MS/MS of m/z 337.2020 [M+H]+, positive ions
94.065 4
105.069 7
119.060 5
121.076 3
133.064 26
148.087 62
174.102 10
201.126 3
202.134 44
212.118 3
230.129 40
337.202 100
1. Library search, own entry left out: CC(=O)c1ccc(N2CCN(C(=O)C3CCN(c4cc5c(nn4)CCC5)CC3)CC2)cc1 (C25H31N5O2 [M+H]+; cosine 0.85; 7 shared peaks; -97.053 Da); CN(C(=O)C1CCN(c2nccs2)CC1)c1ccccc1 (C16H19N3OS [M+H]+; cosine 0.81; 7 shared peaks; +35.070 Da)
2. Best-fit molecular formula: C20H24N4O
3. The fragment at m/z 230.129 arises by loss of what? C7H9N
4. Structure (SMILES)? Cc1cccc(NC(=O)C2CCN(c3ccc(C4CC4)nn3)CC2)c1
5. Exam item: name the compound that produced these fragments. 1-(6-cyclopropylpyridazin-3-yl)-N-(3-methylphenyl)piperidine-4-carboxamide
6. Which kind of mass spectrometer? Orbitrap ID-X
7. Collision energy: merged NCE 20/45/60
